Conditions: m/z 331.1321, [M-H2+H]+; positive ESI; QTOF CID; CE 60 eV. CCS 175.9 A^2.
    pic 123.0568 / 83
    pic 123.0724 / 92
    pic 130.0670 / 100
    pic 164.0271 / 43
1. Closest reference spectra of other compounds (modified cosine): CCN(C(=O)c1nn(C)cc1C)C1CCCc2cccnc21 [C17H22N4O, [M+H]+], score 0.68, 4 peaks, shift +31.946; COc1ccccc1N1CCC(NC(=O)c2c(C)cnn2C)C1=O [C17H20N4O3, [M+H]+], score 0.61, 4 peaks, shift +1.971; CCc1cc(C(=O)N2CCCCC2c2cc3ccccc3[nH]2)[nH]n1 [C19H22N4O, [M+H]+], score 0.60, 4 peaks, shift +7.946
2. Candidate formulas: C17H21ClN4O (+0.3 ppm), C11H25FN2O6S (-3.8 ppm), C19H21FO4 (-5.8 ppm); 62 CHNOPSFCl formulas within 10 ppm
3. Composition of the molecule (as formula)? C17H21ClN4O
4. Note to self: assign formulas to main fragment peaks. 164.0271 C9H7ClN+, 130.0670 C9H8N+
5. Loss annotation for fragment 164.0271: C8H13N3O
6. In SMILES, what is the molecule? Cc1c(C(=O)NCC2CCN(c3ccc(Cl)cc3)C2)cnn1C
7. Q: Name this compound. N-{[1-(4-chlorophenyl)pyrrolidin-3-yl]methyl}-1,5-dimethyl-1H-pyrazole-4-carboxamide
